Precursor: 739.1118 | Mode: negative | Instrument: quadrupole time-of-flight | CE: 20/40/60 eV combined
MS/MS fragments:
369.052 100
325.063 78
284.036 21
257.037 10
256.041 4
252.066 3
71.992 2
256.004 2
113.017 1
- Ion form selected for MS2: [2M-H]-
- Molecular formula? C16H13F3N2O3S
- Parent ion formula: C32H25F6N4O6S2-
- What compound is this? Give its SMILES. O=C(O)c1csc(CNC(=O)C2(c3cccc(C(F)(F)F)c3)CC2)n1
- Identify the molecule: 2-[({1-[3-(trifluoromethyl)phenyl]cyclopropyl}formamido)methyl]-1,3-thiazole-4-carboxylic acid
